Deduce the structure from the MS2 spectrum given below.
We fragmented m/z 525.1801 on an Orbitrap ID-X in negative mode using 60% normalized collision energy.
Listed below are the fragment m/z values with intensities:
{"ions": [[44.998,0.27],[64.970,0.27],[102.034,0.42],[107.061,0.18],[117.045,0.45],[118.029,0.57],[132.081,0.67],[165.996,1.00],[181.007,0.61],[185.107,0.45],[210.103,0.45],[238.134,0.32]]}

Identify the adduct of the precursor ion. [M+HCOO]-
Deduce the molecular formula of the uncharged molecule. C25H28N4O4S
Compound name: 1-(4-CYANOBENZENESULFONYL)-N-[1-OXO-1-(1,2,3,4-TETRAHYDROQUINOLIN-1-YL)PROPAN-2-YL]PIPERIDINE-4-CARBOXAMIDE
Canonical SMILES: CC(NC(=O)C1CCN(S(=O)(=O)c2ccc(C#N)cc2)CC1)C(=O)N1CCCc2ccccc21
